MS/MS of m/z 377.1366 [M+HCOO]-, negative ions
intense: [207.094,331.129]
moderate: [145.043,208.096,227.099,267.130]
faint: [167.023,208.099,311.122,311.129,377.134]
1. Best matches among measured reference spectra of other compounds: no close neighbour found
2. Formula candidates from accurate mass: C20H19F3O (-1.2 ppm), C15H22F2N2O2S (+4.2 ppm), C17H29ClS2 (-4.6 ppm), C16H21N4O2P (-5.5 ppm); 57 CHNOPSFCl formulas within 10 ppm
3. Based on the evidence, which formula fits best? C15H22F2N2O2S
4. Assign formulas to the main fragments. 331.129 C15H21F2N2O2S-, 267.130 C14H17F2N2O-, 207.094 C11H12FN2O-
5. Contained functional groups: urea, benzene ring, aryl fluoride
6. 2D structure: O=C(NC(C)CS(C)=O)NC(c1ccc(F)cc1F)C(C)C
7. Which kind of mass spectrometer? Bruker timsTOF Pro 2
8. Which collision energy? stepped 20/40/60 eV
9. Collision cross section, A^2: 186.1
